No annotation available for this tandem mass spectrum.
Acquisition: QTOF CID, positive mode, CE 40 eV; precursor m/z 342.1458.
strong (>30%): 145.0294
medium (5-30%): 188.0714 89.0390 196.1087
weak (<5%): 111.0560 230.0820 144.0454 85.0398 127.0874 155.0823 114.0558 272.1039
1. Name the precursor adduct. [M+H]+
2. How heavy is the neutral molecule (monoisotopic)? 341.1376
3. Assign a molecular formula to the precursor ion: C18H20N3O4+
4. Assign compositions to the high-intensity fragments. 188.0714 C11H10NO2+; 145.0294 C9H5O2+; 89.0390 C7H5+
5. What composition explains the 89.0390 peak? C7H5+
6. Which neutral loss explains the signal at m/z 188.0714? C7H10N2O2
7. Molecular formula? C18H19N3O4
8. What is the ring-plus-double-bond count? 11
9. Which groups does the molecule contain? amide; benzene ring; morpholine; furan
10. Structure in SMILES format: n1nc(C(C)C)oc1C1CN(C(=O)c2cc3ccccc3o2)CCO1
